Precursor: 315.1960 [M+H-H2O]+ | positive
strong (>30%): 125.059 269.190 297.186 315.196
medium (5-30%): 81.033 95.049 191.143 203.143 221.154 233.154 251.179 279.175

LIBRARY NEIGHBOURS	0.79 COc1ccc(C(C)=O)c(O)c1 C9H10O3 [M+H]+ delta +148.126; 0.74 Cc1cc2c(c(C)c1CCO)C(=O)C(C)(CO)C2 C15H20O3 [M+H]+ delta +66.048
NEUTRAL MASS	332.1988
FORMULA	C20H28O4
FRAGMENTS	297.186 C20H25O2+, 279.175 C20H23O+, 269.190 C19H25O+, 251.179 C19H23+, 203.143 C14H19O+, 125.059 C7H9O2+, 95.049 C6H7O+, 81.033 C5H5O+
CLASS	Diterpenoids
NP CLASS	Terpenoids / Diterpenoids / Colensane and Clerodane diterpenoids
NAME	5-[2-(FURAN-3-YL)ETHYL]-8-HYDROXY-5,6,8A-TRIMETHYL-3,4,4A,6,7,8-HEXAHYDRONAPHTHALENE-1-CARBOXYLIC ACID
SMILES	CC1CC(O)C2(C)C(C(=O)O)=CCCC2C1(C)CCc1ccoc1
REPORTED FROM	Duranta erecta, Dodonaea viscosa
INSTRUMENT	Orbitrap ID-X
COLLISION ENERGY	20% (normalized)
